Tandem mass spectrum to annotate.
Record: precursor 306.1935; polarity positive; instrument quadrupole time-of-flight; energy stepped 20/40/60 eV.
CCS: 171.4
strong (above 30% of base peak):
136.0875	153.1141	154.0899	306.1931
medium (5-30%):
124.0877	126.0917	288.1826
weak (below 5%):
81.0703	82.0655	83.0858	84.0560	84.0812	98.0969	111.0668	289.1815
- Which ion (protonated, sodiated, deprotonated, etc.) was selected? [M+H]+
- Molecule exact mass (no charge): 305.1852
- Annotate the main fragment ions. 288.1826 C15H22N5O+; 153.1141 C7H13N4+; 136.0875 C7H10N3+; 126.0917 C7H12NO+; 124.0877 C6H10N3+; 98.0969 C6H12N+
- What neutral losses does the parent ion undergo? H2O (water) to 288.1826
- Molecular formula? C15H23N5O2
- Substructures: amide, lactam
- Which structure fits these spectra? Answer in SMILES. Cc1nnc(CNC(=O)CC2CCCCNC2=O)n1C1CC1
